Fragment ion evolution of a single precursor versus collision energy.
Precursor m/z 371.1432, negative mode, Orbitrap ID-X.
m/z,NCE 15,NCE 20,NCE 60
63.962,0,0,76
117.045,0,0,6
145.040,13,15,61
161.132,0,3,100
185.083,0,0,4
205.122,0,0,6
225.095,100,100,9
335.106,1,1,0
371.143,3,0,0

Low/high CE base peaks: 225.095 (C12H17O2S-) / 161.132 (C12H17-).
Question: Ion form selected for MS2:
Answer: [M-H]-
Question: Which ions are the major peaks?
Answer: 225.095 C12H17O2S-, 161.132 C12H17-, 145.040 C8H5N2O-, 63.962 O2S-
Question: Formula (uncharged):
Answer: C20H24N2O3S
Question: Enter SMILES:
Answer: Cc1cc(C(C)(C)C)cc(C)c1S(=O)(=O)N1CC(=O)Nc2ccccc21
